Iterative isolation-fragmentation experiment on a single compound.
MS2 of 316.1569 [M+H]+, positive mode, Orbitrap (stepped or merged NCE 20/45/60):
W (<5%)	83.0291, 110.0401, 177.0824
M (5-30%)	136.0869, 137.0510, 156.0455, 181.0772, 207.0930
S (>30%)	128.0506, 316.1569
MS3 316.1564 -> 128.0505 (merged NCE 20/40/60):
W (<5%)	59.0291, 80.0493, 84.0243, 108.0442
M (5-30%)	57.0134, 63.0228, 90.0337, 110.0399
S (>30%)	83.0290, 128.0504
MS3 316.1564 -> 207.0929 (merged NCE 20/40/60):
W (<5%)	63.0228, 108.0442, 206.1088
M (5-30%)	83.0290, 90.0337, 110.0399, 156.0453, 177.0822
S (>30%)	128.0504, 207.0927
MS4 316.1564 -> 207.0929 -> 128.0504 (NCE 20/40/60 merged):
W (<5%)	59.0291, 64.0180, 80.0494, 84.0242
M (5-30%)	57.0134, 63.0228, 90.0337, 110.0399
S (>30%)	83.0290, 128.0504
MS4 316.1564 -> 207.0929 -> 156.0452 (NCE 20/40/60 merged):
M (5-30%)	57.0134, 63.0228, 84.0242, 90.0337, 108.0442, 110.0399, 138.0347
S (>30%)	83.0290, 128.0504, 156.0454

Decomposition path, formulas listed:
C16H19FN5O+ -(C5H7N3)-> C11H12FN2O+ -(CH6FN)-> C10H6NO+
Formula: C16H18FN5O
Smiles: Cc1cnc(C(=O)N2CCN(c3ncncc3C)CC2)c(F)c1
